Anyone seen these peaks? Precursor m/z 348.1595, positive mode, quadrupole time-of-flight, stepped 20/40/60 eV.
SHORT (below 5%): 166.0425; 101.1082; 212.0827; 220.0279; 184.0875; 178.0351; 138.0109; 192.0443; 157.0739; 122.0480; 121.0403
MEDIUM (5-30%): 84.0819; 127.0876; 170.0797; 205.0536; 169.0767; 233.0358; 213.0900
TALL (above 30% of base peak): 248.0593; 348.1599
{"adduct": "[M+H]+", "formula": "C17H22ClN5O", "name": "N-[1-(2-chlorophenyl)-5-ethyl-1H-pyrazol-4-yl]-3-(dimethylamino)azetidine-1-carboxamide", "smiles": "CCc1c(NC(=O)N2CC(N(C)C)C2)cnn1-c1ccccc1Cl"}
